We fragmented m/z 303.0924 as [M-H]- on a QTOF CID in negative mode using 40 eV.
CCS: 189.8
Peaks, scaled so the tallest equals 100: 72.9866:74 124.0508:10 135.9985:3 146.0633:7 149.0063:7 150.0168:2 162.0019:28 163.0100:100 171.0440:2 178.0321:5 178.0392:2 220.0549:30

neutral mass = 304.0994
candidate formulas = C14H16N4O2S (+0.9 ppm), C19H13FN2O (-5.0 ppm), C8H18F2N4O4S (-6.6 ppm), C16H14F2N2O2 (-8.7 ppm); 51 CHNOPSFCl formulas within 10 ppm
formula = C14H16N4O2S
smiles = C=CCNC(=O)Nc1nnc(Cc2cccc(OC)c2)s1
name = 1-{5-[(3-methoxyphenyl)methyl]-1,3,4-thiadiazol-2-yl}-3-(prop-2-en-1-yl)urea
